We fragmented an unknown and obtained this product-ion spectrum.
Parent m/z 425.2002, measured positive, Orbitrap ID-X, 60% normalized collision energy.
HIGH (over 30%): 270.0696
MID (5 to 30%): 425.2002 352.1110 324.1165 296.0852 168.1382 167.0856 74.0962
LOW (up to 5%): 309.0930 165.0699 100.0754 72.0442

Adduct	[M+H]+
Formula	C23H28N4O2S
Smiles	CCN(CC)C(=O)C1CCN(c2nc3ccc(-c4cccc(OC)c4)nc3s2)CC1
Name	N,N-DIETHYL-1-[5-(3-METHOXYPHENYL)-[1,3]THIAZOLO[5,4-B]PYRIDIN-2-YL]PIPERIDINE-4-CARBOXAMIDE
